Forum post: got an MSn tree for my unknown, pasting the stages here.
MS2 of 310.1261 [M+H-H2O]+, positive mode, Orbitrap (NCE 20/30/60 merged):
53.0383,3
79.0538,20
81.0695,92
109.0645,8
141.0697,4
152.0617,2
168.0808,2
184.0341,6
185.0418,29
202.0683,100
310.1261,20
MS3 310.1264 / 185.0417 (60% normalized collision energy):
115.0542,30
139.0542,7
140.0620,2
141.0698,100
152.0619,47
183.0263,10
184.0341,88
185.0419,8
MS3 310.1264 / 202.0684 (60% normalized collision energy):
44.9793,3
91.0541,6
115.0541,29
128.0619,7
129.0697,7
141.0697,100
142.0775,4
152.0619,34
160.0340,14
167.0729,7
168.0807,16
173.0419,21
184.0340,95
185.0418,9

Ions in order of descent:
C19H20NOS+, minus C7H11NO gives C12H9S+
C19H20NOS+, minus C7H8O gives C12H12NS+
{"formula": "C19H21NO2S", "smiles": "O=C(NCC(O)c1ccc(-c2cccs2)cc1)C1CC=CCC1"}
